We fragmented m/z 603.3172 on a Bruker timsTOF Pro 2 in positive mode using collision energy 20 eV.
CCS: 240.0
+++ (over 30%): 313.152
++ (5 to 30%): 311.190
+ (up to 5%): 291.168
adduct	[2M+Na]+
neutral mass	290.1630
formula	C16H22N2O3
